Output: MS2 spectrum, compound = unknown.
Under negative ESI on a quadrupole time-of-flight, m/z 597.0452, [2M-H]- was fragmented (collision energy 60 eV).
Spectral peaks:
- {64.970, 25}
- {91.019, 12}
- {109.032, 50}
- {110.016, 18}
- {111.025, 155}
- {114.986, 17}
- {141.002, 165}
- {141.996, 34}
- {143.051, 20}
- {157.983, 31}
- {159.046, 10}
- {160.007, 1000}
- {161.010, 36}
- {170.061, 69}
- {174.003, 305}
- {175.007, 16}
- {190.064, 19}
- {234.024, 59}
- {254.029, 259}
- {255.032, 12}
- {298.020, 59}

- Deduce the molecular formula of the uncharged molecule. C12H10FNO5S
- Enter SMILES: O=C(O)c1ccc(F)c(S(=O)(=O)NCc2ccco2)c1
